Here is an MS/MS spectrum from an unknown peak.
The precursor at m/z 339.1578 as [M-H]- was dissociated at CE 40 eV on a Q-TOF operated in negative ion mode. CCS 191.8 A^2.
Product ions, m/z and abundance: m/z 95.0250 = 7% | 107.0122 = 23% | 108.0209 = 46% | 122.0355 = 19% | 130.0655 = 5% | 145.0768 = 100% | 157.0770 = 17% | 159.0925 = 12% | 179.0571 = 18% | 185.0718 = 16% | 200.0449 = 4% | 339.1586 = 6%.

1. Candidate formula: C17H20N6O2
2. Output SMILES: c1nn(CC(=O)NC)cc1NC(=O)Cn1cnc2cc(C)c(C)cc21
3. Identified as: 2-{4-[2-(5,6-dimethyl-1H-1,3-benzodiazol-1-yl)acetamido]-1H-pyrazol-1-yl}-N-methylacetamide
